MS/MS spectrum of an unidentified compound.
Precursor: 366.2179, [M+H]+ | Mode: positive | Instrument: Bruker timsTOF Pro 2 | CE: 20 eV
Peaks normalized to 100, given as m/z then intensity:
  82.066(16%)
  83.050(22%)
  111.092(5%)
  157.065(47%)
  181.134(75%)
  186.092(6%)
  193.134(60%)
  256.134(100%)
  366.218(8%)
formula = C22H27N3O2
smiles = Cc1nn(C)c(C)c1C1OCCC1CNC(=O)c1ccc2c(c1)CCC=C2
